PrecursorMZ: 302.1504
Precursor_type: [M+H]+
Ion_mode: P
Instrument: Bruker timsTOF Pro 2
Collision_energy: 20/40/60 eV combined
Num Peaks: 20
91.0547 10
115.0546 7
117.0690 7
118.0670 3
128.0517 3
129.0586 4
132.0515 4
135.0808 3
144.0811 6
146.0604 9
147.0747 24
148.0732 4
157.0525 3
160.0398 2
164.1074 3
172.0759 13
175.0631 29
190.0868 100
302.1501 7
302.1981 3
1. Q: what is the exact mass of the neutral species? 301.1426
2. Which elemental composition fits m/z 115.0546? C9H7+
3. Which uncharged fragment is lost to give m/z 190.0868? C5H8N2O
4. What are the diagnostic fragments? 91.0547 = benzyl/tropylium
5. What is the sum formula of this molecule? C16H19N3O3
6. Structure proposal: COc1cccc2c1CCN(C(=O)Nc1c(C)noc1C)C2
